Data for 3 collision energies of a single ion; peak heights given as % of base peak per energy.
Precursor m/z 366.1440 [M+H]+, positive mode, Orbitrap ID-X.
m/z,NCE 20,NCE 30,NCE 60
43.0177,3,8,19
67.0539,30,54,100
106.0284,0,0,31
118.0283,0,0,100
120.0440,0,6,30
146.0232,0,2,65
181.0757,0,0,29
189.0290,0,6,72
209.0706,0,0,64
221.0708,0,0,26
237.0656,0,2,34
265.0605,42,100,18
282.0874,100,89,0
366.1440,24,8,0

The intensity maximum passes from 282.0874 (C15H12N3O3+) at low energy to 67.0539 (C5H7+) at high energy.
Fragments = 282.0874 C15H12N3O3+, 265.0605 C15H9N2O3+, 237.0656 C14H9N2O2+, 221.0708 C14H9N2O+, 209.0706 C13H9N2O+, 189.0290 C9H5N2O3+, 146.0232 C8H4NO2+, 67.0539 C5H7+
Formula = C20H19N3O4
Smiles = O=C(NC(CO)C1CC1)c1ccc2c(=O)n(-c3ccccc3)c(=O)[nH]c2c1
